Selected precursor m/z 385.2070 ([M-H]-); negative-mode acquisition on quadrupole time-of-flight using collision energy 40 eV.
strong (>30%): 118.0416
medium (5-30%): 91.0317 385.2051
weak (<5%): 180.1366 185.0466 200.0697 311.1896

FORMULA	C21H30N4OS
SMILES	C12CCCCC1CC(C(=O)NC(CCSC)c1nnc3ccccn13)CC2
